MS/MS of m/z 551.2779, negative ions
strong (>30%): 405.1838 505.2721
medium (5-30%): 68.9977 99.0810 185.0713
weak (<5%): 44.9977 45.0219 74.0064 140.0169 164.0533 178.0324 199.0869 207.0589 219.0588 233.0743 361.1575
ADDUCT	[M+HCOO]-
CANDIDATE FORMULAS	C22H42F4N2O4S (-0.9 ppm), C17H37F3N8O6 (+1.7 ppm), C19H37F2N10O2P (-1.9 ppm), C24H43ClF4O4 (+2.2 ppm), C27H42N2O5S (-3.4 ppm); 97 CHNOPSFCl formulas within 5 ppm
FORMULA	C27H42N2O5S
PRECURSOR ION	C28H43N2O7S-
FRAGMENTS	505.2721 C27H41N2O5S-
CLASS	Epothilones and analogues
GROUPS	lactam, ketone, alcohol, thiazole, epoxide
SMILES	CC(=Cc1csc(C)n1)C1CC2OC2(C)CCCC(C)C(O)C(C)C(=O)C(C)(C)C(O)CC(=O)N1
NAME	Ixabepilone
INSTRUMENT	Orbitrap ID-X
COLLISION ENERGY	NCE 15/20/60 merged
